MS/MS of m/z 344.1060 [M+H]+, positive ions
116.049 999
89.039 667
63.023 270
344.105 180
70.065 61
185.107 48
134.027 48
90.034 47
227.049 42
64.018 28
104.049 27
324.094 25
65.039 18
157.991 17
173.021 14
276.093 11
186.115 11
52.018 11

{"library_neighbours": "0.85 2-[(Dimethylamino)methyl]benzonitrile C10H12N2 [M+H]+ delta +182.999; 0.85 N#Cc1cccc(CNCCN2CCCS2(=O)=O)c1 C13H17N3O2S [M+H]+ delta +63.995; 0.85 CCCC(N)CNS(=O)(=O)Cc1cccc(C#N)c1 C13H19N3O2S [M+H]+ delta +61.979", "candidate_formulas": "C17H17N3O3S (-1.0 ppm), C11H20Cl2FN5O2 (+2.7 ppm), C25H13NO (-2.9 ppm), C18H18NO4P (+4.0 ppm); 39 CHNOPSFCl formulas within 5 ppm", "formula": "C17H17N3O3S", "diagnostic_ions": "70.065 = pyrrolinium (proline/pyrrolidine immonium)", "class": "Organoheterocyclic compounds > Pyridines and derivatives > Pyridinesulfonamides", "groups": "nitrile; sulfonamide; benzene ring; pyridine; pyrrolidine", "smiles": "N#Cc1cccc(Cn2cc(S(=O)(=O)N3CCCC3)ccc2=O)c1", "name": "3-{[2-OXO-5-(PYRROLIDINE-1-SULFONYL)-1,2-DIHYDROPYRIDIN-1-YL]METHYL}BENZONITRILE", "instrument": "Orbitrap ID-X, MSn scans merged into one pseudo-MS2", "collision_energy": "stepped or merged NCE 20/30/40/60"}
